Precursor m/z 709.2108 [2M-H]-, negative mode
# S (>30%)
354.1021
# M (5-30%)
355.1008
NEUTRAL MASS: 355.1090
FORMULA: C16H21NO6S
FRAGMENTS: 354.1021 C16H20NO6S-
RDBE: 7
SMILES: CS(=O)(=O)c1ccc(OCCCC(=O)N2CCCC2C(=O)O)cc1
INSTRUMENT: Bruker timsTOF Pro 2
COLLISION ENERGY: 20 eV
CCS: 250.5
